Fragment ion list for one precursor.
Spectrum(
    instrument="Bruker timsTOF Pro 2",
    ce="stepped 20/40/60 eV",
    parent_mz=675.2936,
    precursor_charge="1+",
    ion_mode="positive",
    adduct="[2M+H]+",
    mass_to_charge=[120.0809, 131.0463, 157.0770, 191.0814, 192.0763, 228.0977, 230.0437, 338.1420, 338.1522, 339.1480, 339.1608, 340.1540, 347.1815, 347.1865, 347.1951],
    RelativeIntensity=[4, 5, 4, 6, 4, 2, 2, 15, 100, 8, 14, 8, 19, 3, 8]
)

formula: C19H19N3O3
smiles: O=C(CCn1cnc2ccccc21)NC(Cc1ccccc1)C(=O)O
